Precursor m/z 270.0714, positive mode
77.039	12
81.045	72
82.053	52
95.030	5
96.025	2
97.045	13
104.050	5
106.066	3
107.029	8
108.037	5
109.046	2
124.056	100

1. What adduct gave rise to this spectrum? [M+H]+
2. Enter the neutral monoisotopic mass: 269.0634
3. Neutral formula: C11H12FN3O2S
4. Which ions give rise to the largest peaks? 124.056 C7H7FN+, 97.045 C6H6F+, 82.053 C4H6N2+
5. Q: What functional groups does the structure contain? aniline nitrogen; sulfonamide; benzene ring; pyrazole; aryl fluoride
6. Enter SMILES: Cc1cc(F)ccc1NS(=O)(=O)c1cnn(C)c1
7. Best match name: N-(4-fluoro-2-methylphenyl)-1-methyl-1H-pyrazole-4-sulfonamide
8. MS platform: Bruker timsTOF Pro 2
9. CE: 60 eV
10. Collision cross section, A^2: 162.5
